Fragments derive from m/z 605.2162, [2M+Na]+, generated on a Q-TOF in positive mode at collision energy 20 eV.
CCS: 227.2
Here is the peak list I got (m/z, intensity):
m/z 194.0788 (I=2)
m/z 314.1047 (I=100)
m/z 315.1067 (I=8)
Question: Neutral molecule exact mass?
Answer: 291.1140
Question: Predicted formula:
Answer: C12H21NO5S
Question: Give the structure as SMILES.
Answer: CC(C)(C)S(=O)(=O)CC(=O)N1CCC(C(=O)O)CC1
Question: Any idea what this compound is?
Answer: 1-[2-(2-methylpropane-2-sulfonyl)acetyl]piperidine-4-carboxylic acid
